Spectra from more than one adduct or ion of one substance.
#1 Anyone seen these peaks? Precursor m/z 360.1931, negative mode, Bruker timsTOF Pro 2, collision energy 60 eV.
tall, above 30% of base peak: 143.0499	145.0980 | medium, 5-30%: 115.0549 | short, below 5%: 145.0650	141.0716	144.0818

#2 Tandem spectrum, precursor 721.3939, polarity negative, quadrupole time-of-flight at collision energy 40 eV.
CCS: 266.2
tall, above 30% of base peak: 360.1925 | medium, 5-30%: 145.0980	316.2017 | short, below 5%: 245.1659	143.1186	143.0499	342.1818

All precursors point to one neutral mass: 361.2004 from 360.1931 as [M-H]-; 361.2006 from 721.3939 as [2M-H]-.
Q: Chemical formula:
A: C19H27N3O4
Q: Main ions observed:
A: from the [M-H]- precursor, 145.0980 C6H13N2O2-, 145.0650 C10H9O-, 143.0499 C10H7O-, 115.0549 C9H7-
Q: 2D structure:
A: CC(=O)N1CCc2ccccc2C1CC(=O)N(CCN(C)C)CC(=O)O
